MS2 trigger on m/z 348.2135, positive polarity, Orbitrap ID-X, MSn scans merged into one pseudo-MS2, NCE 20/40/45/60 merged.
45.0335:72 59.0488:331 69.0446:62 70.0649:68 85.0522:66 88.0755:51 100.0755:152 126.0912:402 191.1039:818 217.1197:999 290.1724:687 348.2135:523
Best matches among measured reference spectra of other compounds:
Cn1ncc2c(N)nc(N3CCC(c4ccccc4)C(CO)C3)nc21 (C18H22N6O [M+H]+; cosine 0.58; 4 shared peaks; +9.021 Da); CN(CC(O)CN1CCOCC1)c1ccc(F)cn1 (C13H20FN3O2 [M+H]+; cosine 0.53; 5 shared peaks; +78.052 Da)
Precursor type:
[M+H]+
Formulas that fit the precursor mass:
C13H29ClF3N5 (-0.4 ppm), C16H25N7O2 (-2.2 ppm), C18H28F3NO2 (-2.9 ppm), C16H27F6N (+4.2 ppm); 13 CHNOPSFCl formulas within 5 ppm
Formula:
C16H25N7O2
Best-matching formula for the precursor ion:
C16H26N7O2+
Putative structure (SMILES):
n1(CCOC)c(-c2ccnn2C)nnc1N1CCN2CCOCC2C1
